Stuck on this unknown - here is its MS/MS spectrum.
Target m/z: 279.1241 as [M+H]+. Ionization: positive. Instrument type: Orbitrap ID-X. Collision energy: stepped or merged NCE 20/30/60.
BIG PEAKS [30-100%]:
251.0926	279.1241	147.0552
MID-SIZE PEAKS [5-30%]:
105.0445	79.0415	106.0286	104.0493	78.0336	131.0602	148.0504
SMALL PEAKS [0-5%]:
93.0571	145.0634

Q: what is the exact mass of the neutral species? 278.1168
Elemental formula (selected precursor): C16H15N4O+
Annotate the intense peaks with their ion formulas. 251.0926 C14H11N4O+; 106.0286 C6H4NO+; 105.0445 C6H5N2+; 104.0493 C7H6N+; 79.0415 C5H5N+
Deduce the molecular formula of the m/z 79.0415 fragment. C5H5N+
In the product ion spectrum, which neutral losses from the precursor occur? C2H4 (ethylene) to 251.0926
Elemental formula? C16H14N4O
Number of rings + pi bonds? 12
Which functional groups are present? pyridine
Which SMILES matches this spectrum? c1cc(-c2nc(C3(c4ccncc4)CCC3)no2)ccn1
